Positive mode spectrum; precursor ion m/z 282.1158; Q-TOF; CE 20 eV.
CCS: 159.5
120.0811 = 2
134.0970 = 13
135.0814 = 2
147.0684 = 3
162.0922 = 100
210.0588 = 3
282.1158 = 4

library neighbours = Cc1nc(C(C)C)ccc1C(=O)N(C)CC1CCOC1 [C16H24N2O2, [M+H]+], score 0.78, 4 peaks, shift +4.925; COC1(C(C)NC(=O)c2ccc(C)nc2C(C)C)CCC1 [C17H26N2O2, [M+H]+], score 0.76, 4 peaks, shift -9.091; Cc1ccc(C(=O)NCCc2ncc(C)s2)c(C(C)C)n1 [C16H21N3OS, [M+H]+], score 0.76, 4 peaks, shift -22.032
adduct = [M+H]+
formula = C14H19NO3S
fragments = 162.0922 C10H12NO+, 147.0684 C9H9NO+, 134.0970 C9H12N+
groups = aniline nitrogen; sulfonamide; benzene ring
smiles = Cc1cc(C)c2c(c1)N(S(=O)(=O)C1(C)CC1)CCO2
